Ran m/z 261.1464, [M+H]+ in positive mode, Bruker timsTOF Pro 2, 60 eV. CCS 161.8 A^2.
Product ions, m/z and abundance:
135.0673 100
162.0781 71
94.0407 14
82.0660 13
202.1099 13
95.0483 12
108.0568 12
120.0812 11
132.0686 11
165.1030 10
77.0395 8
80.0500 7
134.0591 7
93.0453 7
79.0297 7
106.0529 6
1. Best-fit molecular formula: C12H16N6O
2. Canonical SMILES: C1(C(N)=O)CN(c2ccc3nc(C)nn3n2)CC1C
